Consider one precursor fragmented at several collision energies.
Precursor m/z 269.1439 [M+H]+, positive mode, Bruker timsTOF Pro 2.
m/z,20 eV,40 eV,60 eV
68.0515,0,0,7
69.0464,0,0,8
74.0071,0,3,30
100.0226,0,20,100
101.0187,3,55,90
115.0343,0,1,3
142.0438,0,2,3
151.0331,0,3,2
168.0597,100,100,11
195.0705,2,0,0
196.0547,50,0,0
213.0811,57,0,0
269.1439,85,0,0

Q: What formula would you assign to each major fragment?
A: 213.0811 C8H13N4OS+; 196.0547 C8H10N3OS+; 168.0597 C7H10N3S+
Q: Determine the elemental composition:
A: C12H20N4OS
Q: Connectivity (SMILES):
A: CC(Nc1nc(C2CC2)ns1)C(=O)NC(C)(C)C
